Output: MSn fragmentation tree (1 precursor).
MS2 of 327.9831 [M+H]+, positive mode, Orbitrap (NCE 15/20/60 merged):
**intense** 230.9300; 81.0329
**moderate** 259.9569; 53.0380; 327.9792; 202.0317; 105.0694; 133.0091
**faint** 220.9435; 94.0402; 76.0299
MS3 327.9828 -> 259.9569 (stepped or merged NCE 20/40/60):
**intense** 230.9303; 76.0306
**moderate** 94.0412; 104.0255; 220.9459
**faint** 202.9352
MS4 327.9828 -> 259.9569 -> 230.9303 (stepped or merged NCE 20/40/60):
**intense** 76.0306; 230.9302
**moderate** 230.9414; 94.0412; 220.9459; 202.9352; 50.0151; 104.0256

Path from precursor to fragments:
C12H11INO2+ -(C4H4O)-> C8H7INO+ -(CH3N)-> C7H4IO+
1. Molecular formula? C12H10INO2
2. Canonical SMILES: c1coc(CNC(=O)c2ccc(I)cc2)c1
3. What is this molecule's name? N-(furan-2-ylmethyl)-4-iodobenzamide
